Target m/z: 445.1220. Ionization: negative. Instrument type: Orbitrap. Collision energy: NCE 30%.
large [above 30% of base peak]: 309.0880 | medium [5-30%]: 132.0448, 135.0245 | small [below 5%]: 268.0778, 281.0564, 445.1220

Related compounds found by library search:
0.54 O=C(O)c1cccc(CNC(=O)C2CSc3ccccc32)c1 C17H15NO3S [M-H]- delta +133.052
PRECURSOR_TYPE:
[M-H]-
Candidate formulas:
C13H22F4N8OS2 (-0.3 ppm), C19H23N6O3PS (+0.6 ppm), C25H19FN2O5 (+3.3 ppm), C12H27ClF3N4O6P (-3.6 ppm), C21H29F2O2PS2 (-4.9 ppm); 150 CHNOPSFCl formulas within 5 ppm
Proposed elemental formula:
C25H19FN2O5
Annotate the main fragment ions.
309.0880 C17H13N2O4-, 132.0448 C8H6NO-
Predicted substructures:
amide, benzene ring, furan, aryl fluoride
SMILES:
O=C(Cc1ccc(F)cc1)Nc1c(C(=O)Nc2ccc3c(c2)OCCO3)oc2ccccc12
